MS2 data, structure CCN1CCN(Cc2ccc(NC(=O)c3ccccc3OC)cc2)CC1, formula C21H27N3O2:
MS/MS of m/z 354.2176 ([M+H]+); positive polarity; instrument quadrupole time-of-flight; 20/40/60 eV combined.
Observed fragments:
(77.039, 12) [C6H5+]|(92.026, 3)|(135.045, 100) [C8H7O2+]|(240.103, 39) [C15H14NO2+]
